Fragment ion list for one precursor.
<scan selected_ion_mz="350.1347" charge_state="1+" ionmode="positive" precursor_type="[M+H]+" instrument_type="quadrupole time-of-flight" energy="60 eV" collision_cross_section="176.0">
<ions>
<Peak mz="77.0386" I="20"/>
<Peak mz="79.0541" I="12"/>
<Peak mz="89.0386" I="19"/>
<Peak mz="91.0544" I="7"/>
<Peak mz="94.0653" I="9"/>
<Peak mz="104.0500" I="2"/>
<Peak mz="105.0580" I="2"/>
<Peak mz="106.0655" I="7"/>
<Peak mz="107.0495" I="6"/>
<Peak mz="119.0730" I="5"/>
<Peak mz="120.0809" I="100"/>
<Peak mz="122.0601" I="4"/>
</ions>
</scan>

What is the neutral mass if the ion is [M+H]+? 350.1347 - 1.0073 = 349.1274 Da.
For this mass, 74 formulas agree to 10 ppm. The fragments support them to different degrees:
C16H19N3O6 +0.1 ppm, 100%
C14H21F2N3O3S +0.7 ppm, 100%
C15H14F3N7 +3.3 ppm, 100%
Equally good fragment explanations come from C14H21F2N3O3S and C16H19N3O6. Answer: C14H21F2N3O3S, with +0.7 ppm error and RDBE 5.
Given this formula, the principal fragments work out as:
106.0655 C7H8N+, loss of C7H14F2N2O3S
91.0544 C7H7+, loss of C7H15F2N3O3S; benzyl/tropylium
89.0386 C7H5+, loss of C7H17F2N3O3S
79.0541 C6H7+, loss of C8H15F2N3O3S
77.0386 C6H5+, loss of C8H17F2N3O3S; phenyl
For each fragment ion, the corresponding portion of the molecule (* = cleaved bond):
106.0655 *NCc1ccc(*)cc1
91.0544 *Cc1ccc(*)cc1
89.0386 *Cc1ccc(*)cc1
79.0541 *c1ccc(*)cc1
Compound: 3-(2,2-difluoroethyl)-1-({4-[methyl(propan-2-yl)sulfamoyl]phenyl}methyl)urea. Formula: C14H21F2N3O3S. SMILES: CC(C)N(C)S(=O)(=O)c1ccc(CNC(=O)NCC(F)F)cc1.
